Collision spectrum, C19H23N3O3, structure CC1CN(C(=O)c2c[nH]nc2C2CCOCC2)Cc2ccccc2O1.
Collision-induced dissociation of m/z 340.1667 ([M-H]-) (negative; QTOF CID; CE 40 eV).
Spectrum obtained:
80.0488[34] [C5H6N-]|106.0520[103]|121.0764[727] [C7H9N2-]|133.0774[38] [C8H9N2-]|151.0874[999] [C8H11N2O-]|161.1072[36]
162.0913[61] [C10H12NO-]|191.1040[35]|204.1105[51]|216.1151[86] [C12H14N3O-]|234.1246[778] [C12H16N3O2-]|340.1651[36] [C19H22N3O3-]
